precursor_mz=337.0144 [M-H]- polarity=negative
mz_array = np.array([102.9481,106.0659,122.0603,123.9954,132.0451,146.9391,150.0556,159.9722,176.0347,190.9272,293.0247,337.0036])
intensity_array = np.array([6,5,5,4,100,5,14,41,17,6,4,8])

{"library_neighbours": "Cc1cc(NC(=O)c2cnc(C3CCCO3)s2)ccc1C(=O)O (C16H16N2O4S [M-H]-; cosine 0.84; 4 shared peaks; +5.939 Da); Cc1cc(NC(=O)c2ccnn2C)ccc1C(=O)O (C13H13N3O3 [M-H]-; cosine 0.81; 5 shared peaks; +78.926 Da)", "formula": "C15H12Cl2N2O3", "fragments": "293.0247 C14H11Cl2N2O-, 176.0347 C9H6NO3-, 159.9722 C6H4Cl2N-, 150.0556 C8H8NO2-, 132.0451 C8H6NO-, 123.9954 C6H3ClN-, 122.0603 C7H8NO-, 106.0659 C7H8N-", "smiles": "O=C(O)Cc1ccc(NC(=O)Nc2ccc(Cl)cc2Cl)cc1", "instrument": "Orbitrap ID-X", "collision_energy": "NCE 15/20/60 merged"}
